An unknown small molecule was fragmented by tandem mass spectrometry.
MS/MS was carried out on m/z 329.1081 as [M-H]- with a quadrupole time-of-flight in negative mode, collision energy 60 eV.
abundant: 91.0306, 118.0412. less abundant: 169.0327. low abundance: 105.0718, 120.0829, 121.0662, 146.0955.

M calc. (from [M-H]-): 329.1081 + 1.0073 = 330.1154 Da
65 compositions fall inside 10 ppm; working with C16H18N4O2S (+1.0 ppm; RDBE 10).
Given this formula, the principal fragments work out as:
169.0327 C8H9O2S-, loss of C8H8N4
118.0412 C6H4N3-, loss of C10H13NO2S
Structural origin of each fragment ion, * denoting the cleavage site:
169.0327 *S(=O)(=O)c1ccc(C)c(C)c1
118.0412 *c1nnc2ccccn12
Result: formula C16H18N4O2S, SMILES Cc1ccc(S(=O)(=O)NC(C)c2nnc3ccccn23)cc1C
